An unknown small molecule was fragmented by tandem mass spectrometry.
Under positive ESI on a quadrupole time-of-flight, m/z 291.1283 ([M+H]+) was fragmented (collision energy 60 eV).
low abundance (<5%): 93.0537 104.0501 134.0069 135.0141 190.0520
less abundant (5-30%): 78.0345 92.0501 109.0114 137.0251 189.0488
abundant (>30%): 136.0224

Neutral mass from [M+H]+: 291.1283 - 1.0073 = 290.1210 Da.
How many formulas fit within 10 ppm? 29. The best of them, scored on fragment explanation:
C11H19FN4O2S -0.9 ppm, 85%
C6H20ClFN8S +2.1 ppm, 59%
C12H23N2O2PS -2.6 ppm, 80%
C14H18N4OS +3.1 ppm, 95%
C11H16F2N4O3 +6.8 ppm, 91%
C14H18N4OS explains the most fragment signal, so it is taken as the formula (+3.1 ppm, 8 rings plus double bonds).
Top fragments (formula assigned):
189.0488 C10H9N2S+, loss of C4H10N2O
78.0345 C5H4N+, loss of C9H15N3OS
Substructures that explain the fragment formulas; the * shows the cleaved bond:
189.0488 *CCc1nc(-c2ccccn2)cs1
78.0345 *c1ccccn1
The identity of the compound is CN(C)CC(=O)NCCc1nc(-c2ccccn2)cs1, formula C14H18N4OS.
